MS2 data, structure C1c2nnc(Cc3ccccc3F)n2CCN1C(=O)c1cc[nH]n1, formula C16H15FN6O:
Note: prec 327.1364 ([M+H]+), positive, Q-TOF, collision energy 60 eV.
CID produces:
strong (>30%): 95.025 109.045
medium (5-30%): 136.056 190.078
weak (<5%): 82.041 178.078 162.072 83.030 115.055 161.064
CCS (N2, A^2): 176.3
